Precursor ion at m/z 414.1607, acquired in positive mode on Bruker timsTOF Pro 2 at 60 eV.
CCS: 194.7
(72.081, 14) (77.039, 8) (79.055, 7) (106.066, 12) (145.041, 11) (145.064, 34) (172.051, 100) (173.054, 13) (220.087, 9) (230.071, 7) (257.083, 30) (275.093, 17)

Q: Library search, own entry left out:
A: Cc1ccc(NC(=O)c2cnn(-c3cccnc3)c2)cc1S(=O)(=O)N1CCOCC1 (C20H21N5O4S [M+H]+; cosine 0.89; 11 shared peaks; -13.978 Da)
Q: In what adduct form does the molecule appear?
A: [M+H]+
Q: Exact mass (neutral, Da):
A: 413.1522
Q: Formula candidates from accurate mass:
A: C11H24ClN9O6 (-0.9 ppm), C20H23N5O3S (+3.1 ppm), C17H33ClNO4PS (-5.4 ppm), C15H28ClN3O8 (-7.4 ppm); 138 CHNOPSFCl formulas within 10 ppm
Q: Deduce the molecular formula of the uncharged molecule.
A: C20H23N5O3S
Q: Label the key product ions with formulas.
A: 275.093 C16H11N4O+, 257.083 C16H9N4+, 172.051 C9H6N3O+, 106.066 C7H8N+, 72.081 C4H10N+
Q: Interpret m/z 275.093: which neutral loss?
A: C4H13NO2S
Q: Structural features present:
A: amide, sulfonamide, benzene ring, pyridine, pyrazole
Q: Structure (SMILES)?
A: CCN(CC)S(=O)(=O)c1cc(NC(=O)c2cnn(-c3cccnc3)c2)ccc1C
